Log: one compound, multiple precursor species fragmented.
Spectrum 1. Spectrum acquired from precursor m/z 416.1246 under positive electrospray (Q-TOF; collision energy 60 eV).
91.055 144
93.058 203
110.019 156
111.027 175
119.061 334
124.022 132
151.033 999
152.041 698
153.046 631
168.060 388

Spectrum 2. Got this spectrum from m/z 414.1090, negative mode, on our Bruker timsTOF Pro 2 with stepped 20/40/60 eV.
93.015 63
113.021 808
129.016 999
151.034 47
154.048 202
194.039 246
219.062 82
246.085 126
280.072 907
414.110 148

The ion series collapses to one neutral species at 415.1173 from 416.1246 as [M+H]+, 415.1163 from 414.1090 as [M-H]-.
Formula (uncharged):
C21H19F2N3O2S
For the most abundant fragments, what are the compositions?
from the [M-H]- precursor, 280.072 C13H12F2N3S-; 194.039 C8H8N3OS-; 154.048 C8H6F2N-; 129.016 C6H3F2O-; 113.021 C6H3F2-
SMILES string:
C1Cc2nc(N)sc2CC1NC(=O)C(Oc1ccc(F)c(F)c1)c1ccccc1
